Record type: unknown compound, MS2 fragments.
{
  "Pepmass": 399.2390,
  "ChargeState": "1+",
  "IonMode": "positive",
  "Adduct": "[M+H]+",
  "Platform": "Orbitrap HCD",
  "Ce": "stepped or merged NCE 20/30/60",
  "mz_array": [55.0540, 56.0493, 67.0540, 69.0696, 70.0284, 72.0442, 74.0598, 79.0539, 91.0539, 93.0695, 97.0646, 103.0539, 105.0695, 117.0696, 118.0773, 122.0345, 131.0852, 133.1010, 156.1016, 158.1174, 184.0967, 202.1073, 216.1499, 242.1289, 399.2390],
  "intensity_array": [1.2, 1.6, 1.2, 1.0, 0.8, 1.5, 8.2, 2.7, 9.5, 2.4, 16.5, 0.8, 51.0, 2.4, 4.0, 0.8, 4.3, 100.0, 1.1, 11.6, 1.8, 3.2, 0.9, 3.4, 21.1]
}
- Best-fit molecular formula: C22H30N4O3
- Resolved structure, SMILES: CC(C)c1ccc(Cn2nccc2NC(=O)N2CCOC3(CCCOC3)C2)cc1
